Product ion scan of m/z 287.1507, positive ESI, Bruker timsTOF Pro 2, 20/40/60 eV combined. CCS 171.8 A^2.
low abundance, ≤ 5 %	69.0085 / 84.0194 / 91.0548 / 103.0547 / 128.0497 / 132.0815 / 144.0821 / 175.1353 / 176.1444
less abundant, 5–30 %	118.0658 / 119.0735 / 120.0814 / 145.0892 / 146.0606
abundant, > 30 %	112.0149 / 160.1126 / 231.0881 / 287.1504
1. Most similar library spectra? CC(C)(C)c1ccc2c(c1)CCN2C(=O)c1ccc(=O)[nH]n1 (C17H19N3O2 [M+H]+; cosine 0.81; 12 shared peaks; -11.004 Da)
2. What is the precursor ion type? [M+H]+
3. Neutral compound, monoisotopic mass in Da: 286.1430
4. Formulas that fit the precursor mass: C15H18N4O2 (+1.6 ppm), C9H24Cl2N6 (-1.8 ppm), C15H26OS2 (+3.2 ppm); 23 CHNOPSFCl formulas within 10 ppm
5. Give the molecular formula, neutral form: C15H18N4O2
6. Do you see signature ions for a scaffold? 91.0548 = benzyl/tropylium
7. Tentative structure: CC(C)(C)c1ccc2c(c1)CCN2C(=O)c1nc(=O)[nH][nH]1
